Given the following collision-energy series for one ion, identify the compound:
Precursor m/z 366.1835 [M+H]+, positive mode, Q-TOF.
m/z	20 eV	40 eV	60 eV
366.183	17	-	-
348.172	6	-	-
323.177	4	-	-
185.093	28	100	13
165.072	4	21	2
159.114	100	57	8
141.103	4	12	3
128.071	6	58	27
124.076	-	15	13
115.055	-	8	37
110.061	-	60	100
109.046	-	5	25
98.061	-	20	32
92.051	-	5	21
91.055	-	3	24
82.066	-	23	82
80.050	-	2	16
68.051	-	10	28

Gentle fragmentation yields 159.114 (C7H15N2O2+) as the main ion, while stronger fragmentation makes 110.061 (C6H8NO+) the main ion.
{"fragments": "165.072 C10H10FO+; 159.114 C7H15N2O2+; 141.103 C7H13N2O+; 128.071 C6H10NO2+; 124.076 C7H10NO+; 110.061 C6H8NO+; 109.046 C7H6F+; 98.061 C5H8NO+", "formula": "C18H24FN3O4", "smiles": "c1ccc(OC2CC2)c(F)c1CNC(=O)N1CC(O)C(CC(=O)NC)C1"}
